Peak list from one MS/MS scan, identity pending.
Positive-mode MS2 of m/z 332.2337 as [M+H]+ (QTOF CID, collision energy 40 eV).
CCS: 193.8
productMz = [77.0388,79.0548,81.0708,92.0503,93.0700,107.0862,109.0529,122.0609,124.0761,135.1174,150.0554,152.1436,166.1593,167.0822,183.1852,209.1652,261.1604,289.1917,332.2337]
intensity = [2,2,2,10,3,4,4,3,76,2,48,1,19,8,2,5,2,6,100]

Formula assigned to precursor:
C19H30N3O2+
For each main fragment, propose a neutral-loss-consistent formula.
166.1593 C11H20N+, 150.0554 C8H8NO2+, 124.0761 C7H10NO+
How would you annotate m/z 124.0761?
C7H10NO+
Proposed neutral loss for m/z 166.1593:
C8H10N2O2
Formula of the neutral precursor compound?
C19H29N3O2
Degrees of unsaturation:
7
Does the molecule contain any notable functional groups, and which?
amide; methoxy; tertiary amine; pyridine; piperidine
Record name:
2-(5-methoxypyridin-2-yl)-N-{3-methyl-3-azaspiro[5.5]undecan-9-yl}acetamide
Assigned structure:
COc1ccc(CC(=O)NC2CCC3(CC2)CCN(C)CC3)nc1
